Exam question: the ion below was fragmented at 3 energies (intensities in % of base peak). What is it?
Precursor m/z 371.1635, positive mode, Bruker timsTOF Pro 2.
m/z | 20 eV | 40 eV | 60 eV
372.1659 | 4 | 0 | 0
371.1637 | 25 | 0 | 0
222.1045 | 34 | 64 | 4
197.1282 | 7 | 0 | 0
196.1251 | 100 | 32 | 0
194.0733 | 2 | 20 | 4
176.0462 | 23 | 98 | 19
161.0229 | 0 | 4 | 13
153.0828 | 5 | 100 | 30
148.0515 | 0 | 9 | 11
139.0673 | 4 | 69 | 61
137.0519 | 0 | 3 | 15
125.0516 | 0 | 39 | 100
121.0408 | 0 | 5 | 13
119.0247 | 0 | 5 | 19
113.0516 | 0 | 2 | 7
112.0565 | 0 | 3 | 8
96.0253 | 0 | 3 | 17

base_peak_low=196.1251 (C10H15FN3+); base_peak_high=125.0516 (C6H6FN2+)
Question: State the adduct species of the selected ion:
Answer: [M+H]+
Question: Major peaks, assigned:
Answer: 222.1045 C11H13FN3O+, 196.1251 C10H15FN3+, 194.0733 C9H9FN3O+, 176.0462 C8H6N3O2+, 153.0828 C8H10FN2+, 139.0673 C7H8FN2+, 137.0519 C7H6FN2+, 125.0516 C6H6FN2+
Question: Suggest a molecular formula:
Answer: C18H19FN6O2
Question: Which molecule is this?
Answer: N-(5-cyano-6-methoxypyridin-3-yl)-4-(3-fluoropyridin-2-yl)-1,4-diazepane-1-carboxamide
Question: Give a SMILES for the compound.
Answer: COc1ncc(NC(=O)N2CCCN(c3ncccc3F)CC2)cc1C#N
